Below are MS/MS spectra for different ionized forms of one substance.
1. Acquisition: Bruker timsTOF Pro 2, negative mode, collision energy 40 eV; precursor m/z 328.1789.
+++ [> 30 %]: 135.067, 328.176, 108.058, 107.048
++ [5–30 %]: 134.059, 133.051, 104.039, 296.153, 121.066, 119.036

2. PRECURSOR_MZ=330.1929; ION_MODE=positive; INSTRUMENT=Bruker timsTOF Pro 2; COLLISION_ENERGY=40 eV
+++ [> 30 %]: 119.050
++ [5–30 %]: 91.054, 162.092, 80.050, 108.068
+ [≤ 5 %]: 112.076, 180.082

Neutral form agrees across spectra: 329.1862 from 328.1789 as [M-H]-; 329.1856 from 330.1929 as [M+H]+.
Formula	C17H23N5O2
Fragments	from the [M+H]+ precursor, 162.092 C10H12NO+, 119.050 C8H7O+, 108.068 C6H8N2+, 91.054 C7H7+, 80.050 C5H6N+
Smiles	COC1CN(Cc2cccc(C(=O)N(C)C)c2)CC1c1c[nH]nn1
